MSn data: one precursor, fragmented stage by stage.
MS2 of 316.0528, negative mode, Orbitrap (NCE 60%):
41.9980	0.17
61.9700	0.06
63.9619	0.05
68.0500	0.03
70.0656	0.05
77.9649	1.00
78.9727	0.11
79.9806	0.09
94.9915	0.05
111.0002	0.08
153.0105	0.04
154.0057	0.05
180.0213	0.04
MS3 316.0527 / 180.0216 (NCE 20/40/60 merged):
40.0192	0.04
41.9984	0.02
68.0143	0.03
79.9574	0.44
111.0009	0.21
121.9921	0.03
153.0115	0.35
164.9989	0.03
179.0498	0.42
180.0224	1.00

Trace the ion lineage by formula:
C12H15ClN3O3S-, minus C3H8N2O2S gives C9H7ClNO-
1. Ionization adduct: [M-H]-
2. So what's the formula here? C12H16ClN3O3S
3. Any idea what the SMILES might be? NS(=O)(=O)N1CCCN(C(=O)c2ccc(Cl)cc2)CC1
